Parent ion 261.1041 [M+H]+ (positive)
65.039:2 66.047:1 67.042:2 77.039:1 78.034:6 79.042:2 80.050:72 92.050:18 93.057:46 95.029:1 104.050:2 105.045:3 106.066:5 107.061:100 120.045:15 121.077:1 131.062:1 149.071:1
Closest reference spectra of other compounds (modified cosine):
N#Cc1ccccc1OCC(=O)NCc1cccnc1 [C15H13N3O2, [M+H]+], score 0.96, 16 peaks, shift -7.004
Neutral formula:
C14H13FN2O2
Q: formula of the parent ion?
C14H14FN2O2+
Which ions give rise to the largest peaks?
120.045 C7H6NO+; 107.061 C6H7N2+; 93.057 C6H7N+; 92.050 C6H6N+; 80.050 C5H6N+
Detected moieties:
amide, benzene ring, pyridine, aryl fluoride
Any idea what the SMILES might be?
c1cc(F)ccc1OCC(=O)NCc1cccnc1
Instrument:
Bruker timsTOF Pro 2
Collision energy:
60 eV
CCS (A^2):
159.8
